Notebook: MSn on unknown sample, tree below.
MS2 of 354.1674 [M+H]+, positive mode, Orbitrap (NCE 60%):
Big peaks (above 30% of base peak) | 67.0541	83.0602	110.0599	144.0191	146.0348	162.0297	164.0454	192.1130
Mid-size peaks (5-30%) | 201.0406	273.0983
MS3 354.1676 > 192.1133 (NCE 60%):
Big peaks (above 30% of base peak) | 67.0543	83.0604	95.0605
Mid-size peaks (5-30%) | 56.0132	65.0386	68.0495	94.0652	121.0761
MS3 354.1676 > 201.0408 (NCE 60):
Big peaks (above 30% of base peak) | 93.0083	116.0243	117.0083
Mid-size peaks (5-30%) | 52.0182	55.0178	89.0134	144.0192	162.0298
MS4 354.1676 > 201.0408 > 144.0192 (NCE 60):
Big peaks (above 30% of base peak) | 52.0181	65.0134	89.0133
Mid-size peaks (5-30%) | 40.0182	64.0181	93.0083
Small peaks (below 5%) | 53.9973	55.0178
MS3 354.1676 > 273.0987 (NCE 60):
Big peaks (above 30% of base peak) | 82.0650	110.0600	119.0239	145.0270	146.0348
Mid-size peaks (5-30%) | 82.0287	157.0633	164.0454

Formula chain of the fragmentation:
C17H20N7O2+ -(C7H6N4O)-> C10H14N3O+
C17H20N7O2+ -(C8H15N3)-> C9H5N4O2+ -(C2H3NO)-> C7H2N3O+
Q: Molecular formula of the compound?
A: C17H19N7O2
Q: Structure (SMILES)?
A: C1C(n2cc(C)cn2)CCCN1C(=O)c1ccnc2c(C(N)=O)cnn12
